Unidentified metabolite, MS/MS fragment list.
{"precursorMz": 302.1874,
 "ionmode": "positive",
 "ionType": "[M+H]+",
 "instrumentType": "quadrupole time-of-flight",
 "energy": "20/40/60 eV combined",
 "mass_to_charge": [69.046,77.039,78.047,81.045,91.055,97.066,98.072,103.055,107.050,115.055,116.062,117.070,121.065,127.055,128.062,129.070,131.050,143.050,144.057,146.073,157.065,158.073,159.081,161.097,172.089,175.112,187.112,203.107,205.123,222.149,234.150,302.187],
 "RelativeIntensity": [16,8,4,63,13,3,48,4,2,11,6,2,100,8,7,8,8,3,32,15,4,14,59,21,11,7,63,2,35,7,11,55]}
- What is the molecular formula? C17H23N3O2
- Compound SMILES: COc1ccc(C2(CNCc3ncc[nH]3)CCOCC2)cc1
